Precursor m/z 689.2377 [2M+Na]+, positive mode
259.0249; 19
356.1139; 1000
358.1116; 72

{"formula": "C17H20ClN3O2", "precursor_ion": "C34H40Cl2N6NaO4+", "instrument": "Bruker timsTOF Pro 2", "collision_energy": "40 eV", "ccs": "252.2"}
